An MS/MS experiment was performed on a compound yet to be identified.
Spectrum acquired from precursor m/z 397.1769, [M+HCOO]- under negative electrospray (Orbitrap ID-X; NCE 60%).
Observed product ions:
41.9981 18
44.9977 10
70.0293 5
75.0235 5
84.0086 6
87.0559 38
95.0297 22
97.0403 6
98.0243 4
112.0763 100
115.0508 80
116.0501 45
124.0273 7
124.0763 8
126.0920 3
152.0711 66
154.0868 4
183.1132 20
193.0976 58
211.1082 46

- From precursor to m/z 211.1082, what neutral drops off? C9H11FO3
- Any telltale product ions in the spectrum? 41.9981 = cyanate
- Molecular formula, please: C18H25FN2O4
- Hydrogen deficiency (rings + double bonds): 7
- Notes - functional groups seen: amide; alcohol; benzene ring; aryl fluoride
- Report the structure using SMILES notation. CC(O)C(NC(=O)C1CCCC1)C(=O)NCC(O)c1ccccc1F
